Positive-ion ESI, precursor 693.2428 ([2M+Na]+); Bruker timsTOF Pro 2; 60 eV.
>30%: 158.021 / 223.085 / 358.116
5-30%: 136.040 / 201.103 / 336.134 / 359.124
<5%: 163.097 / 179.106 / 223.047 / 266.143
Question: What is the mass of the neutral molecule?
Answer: 335.1270
Question: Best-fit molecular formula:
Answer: C19H17N3O3
Question: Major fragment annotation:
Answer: 358.116 C19H17N3NaO3+, 223.085 C12H12N2NaO+, 201.103 C12H13N2O+, 158.021 C7H5NNaO2+, 136.040 C7H6NO2+
Question: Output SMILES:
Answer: Cc1ccc(C(=O)Nc2cccn(Cc3ccccc3)c2=O)c(=O)[nH]1
